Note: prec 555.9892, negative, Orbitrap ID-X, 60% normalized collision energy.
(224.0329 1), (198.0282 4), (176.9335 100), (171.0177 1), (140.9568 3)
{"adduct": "[M+Cl]-", "neutral_mass": "521.0191", "formula": "C20H16Cl2F3N3O4S", "smiles": "OCC1OC(Sc2ccc(Cl)c(Cl)c2)C(O)C(n2cc(-c3cc(F)c(F)c(F)c3)nn2)C1O"}
